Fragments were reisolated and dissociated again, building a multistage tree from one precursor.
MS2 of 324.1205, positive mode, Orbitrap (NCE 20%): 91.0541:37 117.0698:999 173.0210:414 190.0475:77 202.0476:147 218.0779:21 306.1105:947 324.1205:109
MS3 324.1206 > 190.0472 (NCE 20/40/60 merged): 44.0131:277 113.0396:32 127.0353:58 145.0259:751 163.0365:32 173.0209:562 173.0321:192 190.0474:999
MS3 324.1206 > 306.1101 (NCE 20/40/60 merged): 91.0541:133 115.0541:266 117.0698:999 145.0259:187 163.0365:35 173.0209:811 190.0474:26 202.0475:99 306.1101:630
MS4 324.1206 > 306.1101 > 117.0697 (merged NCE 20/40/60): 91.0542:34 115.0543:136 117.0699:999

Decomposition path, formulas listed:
C17H17F3NO2+ -(C9H10O)-> C8H7F3NO+
C17H17F3NO2+ -(H2O)-> C17H15F3NO+ -(C8H6F3NO)-> C9H9+
ADDUCT	[M+H]+
FORMULA	C17H16F3NO2
SMILES	c1ccccc1CC(O)CNC(=O)c1cccc(C(F)(F)F)c1
